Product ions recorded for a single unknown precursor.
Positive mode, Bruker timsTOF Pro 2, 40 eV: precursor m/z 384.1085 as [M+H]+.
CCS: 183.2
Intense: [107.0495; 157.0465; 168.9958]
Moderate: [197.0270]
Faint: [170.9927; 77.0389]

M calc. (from [M+H]+): 384.1085 - 1.0073 = 383.1012 Da
formula_candidates=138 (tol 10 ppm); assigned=C18H19F2NO4S; error=+2.4 ppm; rdbe=9
Going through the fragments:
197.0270 C9H9O3S+, loss of C9H11F2NO
168.9958 C7H5O3S+, loss of C11H15F2NO
157.0465 C8H7F2O+, loss of C10H13NO3S
107.0495 C7H7O+, loss of C11H13F2NO3S; hydroxybenzyl
Which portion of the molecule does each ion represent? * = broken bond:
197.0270 *C(=O)c1ccccc1S(=O)(=O)CC
168.9958 *C(=O)c1ccccc1S(*)(=O)=O
157.0465 *Cc1ccc(OC(F)F)cc1
107.0495 *Cc1ccc(O*)cc1
Everything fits CCS(=O)(=O)c1ccccc1C(=O)N(C)Cc1ccc(OC(F)F)cc1, a C18H19F2NO4S molecule.
